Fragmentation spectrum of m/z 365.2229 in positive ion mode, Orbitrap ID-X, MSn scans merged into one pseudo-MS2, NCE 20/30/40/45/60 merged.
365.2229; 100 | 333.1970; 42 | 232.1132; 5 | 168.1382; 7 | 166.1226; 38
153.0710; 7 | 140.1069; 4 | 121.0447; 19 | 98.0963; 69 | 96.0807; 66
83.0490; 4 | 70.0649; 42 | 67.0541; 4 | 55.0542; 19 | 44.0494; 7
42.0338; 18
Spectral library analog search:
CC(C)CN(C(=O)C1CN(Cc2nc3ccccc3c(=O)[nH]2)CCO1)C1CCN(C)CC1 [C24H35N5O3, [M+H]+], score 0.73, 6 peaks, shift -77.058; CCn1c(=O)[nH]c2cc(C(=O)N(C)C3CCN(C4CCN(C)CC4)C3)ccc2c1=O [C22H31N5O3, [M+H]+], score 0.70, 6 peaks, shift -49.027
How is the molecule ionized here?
[M+H]+
What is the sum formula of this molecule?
C20H29FN2O3
Note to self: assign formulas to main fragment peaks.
333.1970 C19H26FN2O2+; 166.1226 C10H16NO+; 98.0963 C6H12N+; 96.0807 C6H10N+; 70.0649 C4H8N+
NEUTRAL_LOSSES:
CH4O (methanol) to 333.1970
Identify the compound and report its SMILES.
COC(C)(C(=O)NC1CCN(CC2CCOC2)CC1)c1ccccc1F
Known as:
2-(2-fluorophenyl)-2-methoxy-N-{1-[(oxolan-3-yl)methyl]piperidin-4-yl}propanamide
